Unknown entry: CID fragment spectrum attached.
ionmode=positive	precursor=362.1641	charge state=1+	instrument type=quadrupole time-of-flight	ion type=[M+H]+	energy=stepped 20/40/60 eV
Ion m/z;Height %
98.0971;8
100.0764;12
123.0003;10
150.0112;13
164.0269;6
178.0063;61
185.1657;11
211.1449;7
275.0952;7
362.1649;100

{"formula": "C19H24ClN3O2", "smiles": "O=C(c1cc2ccc(Cl)cc2[nH]1)N1CCCC(CN2CCOCC2)C1"}
